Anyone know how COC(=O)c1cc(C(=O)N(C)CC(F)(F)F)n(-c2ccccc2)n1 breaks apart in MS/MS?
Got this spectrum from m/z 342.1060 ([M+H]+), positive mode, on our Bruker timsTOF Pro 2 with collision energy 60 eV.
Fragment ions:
mz,intensity,formula
77.0389,12,C6H5+
89.0394,2,
90.0356,100,
114.0346,13,
115.0546,4,
116.0501,4,
120.0266,2,C4H4F2NO+
140.0327,37,C4H5F3NO+
141.0437,10,C9H5N2+
142.0539,6,
156.0447,3,C10H6NO+
171.0560,5,
310.0788,3,C14H11F3N3O2+
Collision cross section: 171.9
